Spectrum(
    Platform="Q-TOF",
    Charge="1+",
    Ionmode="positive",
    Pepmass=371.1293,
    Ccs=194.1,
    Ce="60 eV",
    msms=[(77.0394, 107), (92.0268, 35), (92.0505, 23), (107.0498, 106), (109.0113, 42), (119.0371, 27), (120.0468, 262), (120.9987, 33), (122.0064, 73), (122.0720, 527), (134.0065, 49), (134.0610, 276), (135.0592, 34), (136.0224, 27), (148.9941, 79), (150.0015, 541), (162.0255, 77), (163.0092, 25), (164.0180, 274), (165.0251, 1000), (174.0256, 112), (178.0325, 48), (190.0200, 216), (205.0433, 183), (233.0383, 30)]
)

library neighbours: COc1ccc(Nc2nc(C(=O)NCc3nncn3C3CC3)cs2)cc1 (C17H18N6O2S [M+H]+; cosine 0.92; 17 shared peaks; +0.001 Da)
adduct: [M+H]+
formula: C17H18N6O2S
fragments: 205.0433 C10H9N2OS+; 190.0200 C7H4N5S+; 164.0180 C8H6NOS+; 150.0015 C7H4NOS+; 122.0720 C6H8N3+
diagnostic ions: 77.0394 = phenyl
groups: amide; methoxy; aniline nitrogen; benzene ring; thiazole
smiles: COc1ccc(Nc2nc(C(=O)NC3CCCn4ncnc43)cs2)cc1
name: 2-[(4-methoxyphenyl)amino]-N-{5H,6H,7H,8H-[1,2,4]triazolo[1,5-a]pyridin-8-yl}-1,3-thiazole-4-carboxamide
